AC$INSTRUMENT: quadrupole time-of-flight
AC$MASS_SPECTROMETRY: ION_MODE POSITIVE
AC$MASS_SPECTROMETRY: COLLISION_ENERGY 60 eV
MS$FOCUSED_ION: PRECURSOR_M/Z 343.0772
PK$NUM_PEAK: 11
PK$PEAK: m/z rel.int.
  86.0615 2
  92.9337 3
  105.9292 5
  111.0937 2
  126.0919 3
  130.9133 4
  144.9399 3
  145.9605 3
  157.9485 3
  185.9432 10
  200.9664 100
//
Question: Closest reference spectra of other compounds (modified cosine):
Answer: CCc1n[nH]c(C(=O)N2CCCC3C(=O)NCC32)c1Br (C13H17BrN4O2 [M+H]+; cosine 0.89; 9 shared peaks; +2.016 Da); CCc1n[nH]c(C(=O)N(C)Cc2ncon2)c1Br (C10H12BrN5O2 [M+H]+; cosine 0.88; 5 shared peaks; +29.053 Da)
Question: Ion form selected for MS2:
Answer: [M+H]+
Question: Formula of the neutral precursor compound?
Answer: C13H19BrN4O2
Question: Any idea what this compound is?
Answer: 5-[(4aS,7aR)-4-methyl-octahydropyrrolo[3,4-b][1,4]oxazine-6-carbonyl]-4-bromo-3-ethyl-1H-pyrazole
Question: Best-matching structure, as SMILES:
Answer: N1(C(=O)c2[nH]nc(CC)c2Br)CC2OCCN(C)C2C1
